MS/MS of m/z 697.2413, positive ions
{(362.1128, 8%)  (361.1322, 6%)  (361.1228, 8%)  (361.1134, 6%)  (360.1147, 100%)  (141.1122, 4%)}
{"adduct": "[2M+Na]+", "formula": "C14H14F3N7", "rdbe": "10", "name": "2-{1-[5-methyl-2-(trifluoromethyl)-[1,2,4]triazolo[1,5-a]pyrimidin-7-yl]pyrrolidin-3-yl}-1H-imidazole", "smiles": "Cc1cc(N2CCC(c3ncc[nH]3)C2)n2nc(C(F)(F)F)nc2n1", "instrument": "Bruker timsTOF Pro 2", "collision_energy": "stepped 20/40/60 eV"}
